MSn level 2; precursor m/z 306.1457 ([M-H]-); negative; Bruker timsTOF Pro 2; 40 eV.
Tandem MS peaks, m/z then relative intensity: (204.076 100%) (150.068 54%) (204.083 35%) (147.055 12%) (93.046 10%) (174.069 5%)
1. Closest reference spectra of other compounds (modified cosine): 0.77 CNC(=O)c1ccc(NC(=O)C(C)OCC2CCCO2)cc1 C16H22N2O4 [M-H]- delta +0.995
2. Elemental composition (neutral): C15H21N3O4
3. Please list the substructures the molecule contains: amide; pyridine
4. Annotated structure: CNC(=O)c1ccc(NC(=O)CCOC2CCOCC2)nc1
5. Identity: N-methyl-6-[3-(oxan-4-yloxy)propanamido]pyridine-3-carboxamide
